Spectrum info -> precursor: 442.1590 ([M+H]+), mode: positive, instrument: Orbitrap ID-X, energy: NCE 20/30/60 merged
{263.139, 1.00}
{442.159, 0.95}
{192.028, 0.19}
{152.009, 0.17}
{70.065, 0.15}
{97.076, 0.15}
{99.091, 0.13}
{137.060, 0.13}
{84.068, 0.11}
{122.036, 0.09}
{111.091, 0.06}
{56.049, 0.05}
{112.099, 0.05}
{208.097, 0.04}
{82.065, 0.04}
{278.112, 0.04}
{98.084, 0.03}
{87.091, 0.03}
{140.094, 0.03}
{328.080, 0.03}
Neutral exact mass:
441.1522
Determine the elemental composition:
C23H24FN3O3S
MS2 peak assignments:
263.139 C14H19N2O3+, 192.028 C10H7FNS+, 99.091 C5H11N2+, 97.076 C5H9N2+, 70.065 C4H8N+
Best-matching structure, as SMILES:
COc1ccccc1OCC(=O)N1CCN(Cc2nc(-c3ccc(F)cc3)cs2)CC1
